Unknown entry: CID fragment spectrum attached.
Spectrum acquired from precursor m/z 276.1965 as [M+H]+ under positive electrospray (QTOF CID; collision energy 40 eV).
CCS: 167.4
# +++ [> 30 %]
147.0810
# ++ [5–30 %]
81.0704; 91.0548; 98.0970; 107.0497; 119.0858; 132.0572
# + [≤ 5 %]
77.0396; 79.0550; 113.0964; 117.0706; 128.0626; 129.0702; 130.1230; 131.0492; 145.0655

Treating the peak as [M+H]+ leaves a neutral of 276.1965 - 1.0073 = 275.1892 Da.
6 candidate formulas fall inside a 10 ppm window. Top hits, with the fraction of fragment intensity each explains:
C17H25NO2 +2.5 ppm, 100%
C12H26ClN5 +5.6 ppm, 78%
C10H22FN7O +8.1 ppm, 18%
Of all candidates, C17H25NO2 explains the product ions best (+2.5 ppm, RDBE 6).
Peak-by-peak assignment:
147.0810 C10H11O+, loss of C7H15NO
132.0572 C9H8O+, loss of C8H18NO
119.0858 C9H11+, loss of C8H15NO2
107.0497 C7H7O+, loss of C10H19NO
91.0548 C7H7+, loss of C10H19NO2; benzyl/tropylium
Substructures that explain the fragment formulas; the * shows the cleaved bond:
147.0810 *C1CCCc2c(O)cccc21
132.0572 *CCCc1c(*)cccc1O
107.0497 *Cc1c(*)cccc1O
Record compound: 5-[(3-methoxycyclohexyl)amino]-5,6,7,8-tetrahydronaphthalen-1-ol [C17H25NO2] COC1CCCC(NC2CCCc3c(O)cccc32)C1
